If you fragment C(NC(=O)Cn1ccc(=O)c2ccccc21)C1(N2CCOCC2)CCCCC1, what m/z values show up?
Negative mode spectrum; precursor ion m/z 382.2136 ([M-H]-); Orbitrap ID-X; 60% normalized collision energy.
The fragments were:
Peak m/z	Int.
52.0188	19
102.0344	32
128.0501	34
130.0656	7
144.0449	46
157.0526	28
158.0605	100
